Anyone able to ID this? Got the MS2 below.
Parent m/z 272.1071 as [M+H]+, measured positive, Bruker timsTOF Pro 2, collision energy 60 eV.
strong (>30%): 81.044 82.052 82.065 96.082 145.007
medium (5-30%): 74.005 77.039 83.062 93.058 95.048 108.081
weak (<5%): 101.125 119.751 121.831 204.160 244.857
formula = C11H17N3O3S
name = 7-[(1-methyl-1H-imidazol-4-yl)sulfonyl]-2-oxa-7-azaspiro[4.4]nonane
smiles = Cn1cnc(S(=O)(=O)N2CCC3(CCOC3)C2)c1
